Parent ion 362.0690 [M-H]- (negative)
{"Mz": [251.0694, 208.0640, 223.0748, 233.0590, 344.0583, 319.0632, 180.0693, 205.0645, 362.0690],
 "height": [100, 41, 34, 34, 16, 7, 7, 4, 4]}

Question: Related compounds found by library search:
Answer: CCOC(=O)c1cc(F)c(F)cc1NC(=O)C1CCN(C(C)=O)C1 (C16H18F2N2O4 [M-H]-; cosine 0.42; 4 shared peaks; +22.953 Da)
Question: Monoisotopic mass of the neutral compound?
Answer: 363.0775
Question: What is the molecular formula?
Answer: C20H14ClN3O2
Question: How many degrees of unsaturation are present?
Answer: 15
Question: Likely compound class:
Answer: Phenylbenzimidazoles
Question: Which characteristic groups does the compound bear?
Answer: amide, benzene ring, imidazole, aryl chloride
Question: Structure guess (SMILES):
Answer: NC(=O)c1ccc2nc(-c3ccc(Oc4ccc(Cl)cc4)cc3)[nH]c2c1
Question: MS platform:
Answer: Orbitrap ID-X
Question: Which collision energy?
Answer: NCE 60
